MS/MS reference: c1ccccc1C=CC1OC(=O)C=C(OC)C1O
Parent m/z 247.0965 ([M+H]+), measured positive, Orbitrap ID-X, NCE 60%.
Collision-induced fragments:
43.018 = 6
68.997 = 53
91.054 = 21
95.049 = 8
103.054 = 7
115.054 = 86
116.062 = 7
117.070 = 26
128.062 = 12
129.070 = 19
140.062 = 23
141.070 = 100
144.057 = 6
145.065 = 11
152.062 = 26
153.070 = 7
155.049 = 9
168.057 = 28
169.065 = 16
